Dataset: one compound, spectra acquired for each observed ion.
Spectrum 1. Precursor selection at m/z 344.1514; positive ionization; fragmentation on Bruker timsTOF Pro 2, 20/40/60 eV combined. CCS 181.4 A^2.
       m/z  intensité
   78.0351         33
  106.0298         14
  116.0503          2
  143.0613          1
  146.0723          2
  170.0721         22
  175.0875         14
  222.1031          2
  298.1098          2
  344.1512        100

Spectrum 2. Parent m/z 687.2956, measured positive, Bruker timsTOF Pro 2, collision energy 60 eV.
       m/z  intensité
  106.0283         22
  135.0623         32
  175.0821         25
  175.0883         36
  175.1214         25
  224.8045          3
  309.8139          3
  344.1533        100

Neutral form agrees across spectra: 343.1441 from 344.1514 as [M+H]+, 343.1442 from 687.2956 as [2M+H]+.
Formula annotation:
C20H17N5O
Fragment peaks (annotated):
from the [M+H]+ precursor, 175.0875 C10H11N2O+, 170.0721 C10H8N3+, 106.0298 C6H4NO+, 78.0351 C5H4N+
What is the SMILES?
N#Cc1cnc2ccccc2c1NC1CCN(C(=O)c2ccccn2)C1
